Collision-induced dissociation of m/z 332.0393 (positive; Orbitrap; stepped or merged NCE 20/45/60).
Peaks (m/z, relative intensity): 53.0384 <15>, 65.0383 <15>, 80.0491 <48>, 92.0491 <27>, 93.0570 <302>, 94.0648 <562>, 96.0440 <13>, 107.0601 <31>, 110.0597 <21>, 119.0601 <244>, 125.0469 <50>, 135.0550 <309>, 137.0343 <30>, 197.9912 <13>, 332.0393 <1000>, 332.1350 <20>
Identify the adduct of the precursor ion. [M+H]+
Chemical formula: C15H14BrN3O
Molecular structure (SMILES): CC(=NNC(=O)c1ccc(C)nc1)c1ccc(Br)cc1
